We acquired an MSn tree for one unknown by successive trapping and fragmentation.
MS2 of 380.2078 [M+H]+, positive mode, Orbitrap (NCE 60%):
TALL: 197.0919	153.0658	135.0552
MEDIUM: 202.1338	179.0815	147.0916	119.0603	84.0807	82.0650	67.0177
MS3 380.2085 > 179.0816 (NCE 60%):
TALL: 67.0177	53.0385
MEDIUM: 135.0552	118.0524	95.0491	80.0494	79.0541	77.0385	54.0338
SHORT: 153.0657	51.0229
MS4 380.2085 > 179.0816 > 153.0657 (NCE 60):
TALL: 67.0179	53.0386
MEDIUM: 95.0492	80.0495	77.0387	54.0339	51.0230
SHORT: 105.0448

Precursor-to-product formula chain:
C21H26N5O2+ -(C12H15N3)-> C9H11N2O2+ -(C2H2)-> C7H9N2O2+
Give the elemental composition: C21H25N5O2. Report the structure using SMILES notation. CC1Cc2c(C(=O)N3CCC(c4c[nH]c5ncccc45)CC3)n[nH]c2C(C)O1.
